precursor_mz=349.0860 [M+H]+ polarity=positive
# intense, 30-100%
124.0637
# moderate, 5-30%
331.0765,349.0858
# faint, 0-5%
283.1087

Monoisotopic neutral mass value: 348.0780. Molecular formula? C16H16N2O5S. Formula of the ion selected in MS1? C16H17N2O5S+. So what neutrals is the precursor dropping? H2O (water) to 331.0765. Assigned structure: Cn1cccc(NS(=O)(=O)c2cc(C(=O)O)cc3c2CCC3)c1=O. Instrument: Bruker timsTOF Pro 2. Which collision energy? 20 eV. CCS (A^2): 172.4.
